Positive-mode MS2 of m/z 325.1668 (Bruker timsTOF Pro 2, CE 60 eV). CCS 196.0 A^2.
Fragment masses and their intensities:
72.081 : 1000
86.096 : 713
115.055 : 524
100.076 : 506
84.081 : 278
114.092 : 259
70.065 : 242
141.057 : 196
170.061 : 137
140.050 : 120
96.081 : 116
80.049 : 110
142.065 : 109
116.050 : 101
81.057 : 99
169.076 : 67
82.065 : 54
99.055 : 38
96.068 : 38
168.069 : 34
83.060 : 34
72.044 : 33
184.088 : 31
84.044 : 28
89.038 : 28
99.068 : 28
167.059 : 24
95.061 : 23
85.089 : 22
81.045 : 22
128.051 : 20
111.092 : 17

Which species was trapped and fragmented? [M+H]+
Formula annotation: C18H20N4O2
Anyone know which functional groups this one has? tertiary amine, nitrile, benzene ring, morpholine
SMILES: CC1CN(C)CC(c2nnc(-c3ccc(C4(C#N)CC4)cc3)o2)O1
